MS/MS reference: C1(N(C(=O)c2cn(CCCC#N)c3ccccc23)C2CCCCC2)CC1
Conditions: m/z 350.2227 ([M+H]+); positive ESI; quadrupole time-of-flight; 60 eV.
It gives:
High, > 30 %: m/z 116.050; 143.037; 144.045; 211.087
Mid, 5–30 %: m/z 89.039; 129.060; 130.065; 143.073; 155.062; 156.081; 157.053; 170.061
Low, ≤ 5 %: m/z 158.060
